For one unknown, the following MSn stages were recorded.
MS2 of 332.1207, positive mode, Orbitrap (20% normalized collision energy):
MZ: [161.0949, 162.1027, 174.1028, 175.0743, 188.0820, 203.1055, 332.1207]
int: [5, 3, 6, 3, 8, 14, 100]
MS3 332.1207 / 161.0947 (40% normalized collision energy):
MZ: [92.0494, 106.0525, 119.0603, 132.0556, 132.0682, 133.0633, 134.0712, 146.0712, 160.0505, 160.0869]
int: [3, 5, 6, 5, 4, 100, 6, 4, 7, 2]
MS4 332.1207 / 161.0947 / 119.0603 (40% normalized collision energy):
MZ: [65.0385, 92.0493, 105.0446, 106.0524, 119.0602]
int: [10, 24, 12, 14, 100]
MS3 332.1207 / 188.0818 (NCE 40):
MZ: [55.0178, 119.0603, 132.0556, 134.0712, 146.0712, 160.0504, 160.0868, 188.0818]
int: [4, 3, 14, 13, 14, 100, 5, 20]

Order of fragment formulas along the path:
C17H16F2N3O2+, minus C8H5F2O2 gives C9H11N3+, minus C2H4N gives C7H7N2+
C17H16F2N3O2+, minus C7H6F2O gives C10H10N3O+
1. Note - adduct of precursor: [M+H]+
2. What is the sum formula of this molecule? C17H15F2N3O2
3. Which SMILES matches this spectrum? CCn1c(NC(=O)COc2ccc(F)cc2F)nc2ccccc21
4. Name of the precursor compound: 2-(2,4-difluorophenoxy)-N-(1-ethyl-1H-benzimidazol-2-yl)acetamide
